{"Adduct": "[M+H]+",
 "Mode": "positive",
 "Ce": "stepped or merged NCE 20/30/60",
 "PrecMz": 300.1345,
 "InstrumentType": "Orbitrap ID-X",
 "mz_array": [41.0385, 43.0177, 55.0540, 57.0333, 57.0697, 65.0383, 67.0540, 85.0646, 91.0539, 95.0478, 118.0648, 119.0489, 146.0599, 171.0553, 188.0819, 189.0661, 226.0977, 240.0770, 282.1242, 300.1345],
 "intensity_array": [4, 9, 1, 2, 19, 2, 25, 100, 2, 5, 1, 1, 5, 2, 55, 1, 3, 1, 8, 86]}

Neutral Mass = 299.1270
Precursor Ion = C16H18N3O3+
Fragments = 188.0819 C10H10N3O+; 85.0646 C5H9O+; 67.0540 C5H7+; 57.0697 C4H9+; 43.0177 C2H3O+
Diagnostic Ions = 57.0697 = butyl cation
Formula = C16H17N3O3
Groups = amide; benzene ring; pyrimidine
Smiles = c1nc(NC(=O)C2CCCCO2)ncc1Oc1ccccc1
Name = N-(5-phenoxypyrimidin-2-yl)oxane-2-carboxamide
